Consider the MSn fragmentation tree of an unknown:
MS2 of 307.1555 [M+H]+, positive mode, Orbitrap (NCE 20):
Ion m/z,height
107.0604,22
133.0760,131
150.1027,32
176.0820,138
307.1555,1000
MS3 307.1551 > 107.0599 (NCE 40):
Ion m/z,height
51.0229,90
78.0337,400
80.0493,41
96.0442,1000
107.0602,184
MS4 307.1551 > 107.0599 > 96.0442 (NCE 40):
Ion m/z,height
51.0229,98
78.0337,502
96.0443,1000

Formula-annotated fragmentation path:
C18H19N4O+ -(C12H12N2O)-> C6H7N2+
Q: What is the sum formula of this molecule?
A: C18H18N4O
Q: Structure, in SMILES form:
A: O=C(Cc1c[nH]c2ccccc12)NC1CN(c2ccccn2)C1
